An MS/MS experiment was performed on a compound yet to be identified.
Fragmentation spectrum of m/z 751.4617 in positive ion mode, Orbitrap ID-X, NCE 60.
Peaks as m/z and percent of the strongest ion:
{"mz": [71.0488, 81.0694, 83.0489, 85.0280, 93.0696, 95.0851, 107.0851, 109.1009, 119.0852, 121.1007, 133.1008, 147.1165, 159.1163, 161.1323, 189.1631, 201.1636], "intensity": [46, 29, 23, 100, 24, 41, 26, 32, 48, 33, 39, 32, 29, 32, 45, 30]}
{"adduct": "[M+H]+", "neutral_mass": "750.4554", "formula": "C41H66O12", "rdbe": "9", "class": "Triterpenoids", "np_class": "Terpenoids > Triterpenoids", "groups": "carboxylic acid, alcohol, glycoside", "smiles": "OC1C(O)C(C)OC(OC2C(OC3CCC4(C)C(CCC5(C)C4CC=C4C6CC(C)(C)CCC6(C(=O)O)CCC45C)C3(C)CO)OCC(O)C2O)C1O", "name": "alpha-Hederin", "reported_from": "Hedera helix, Kalopanax septemlobus, among others"}
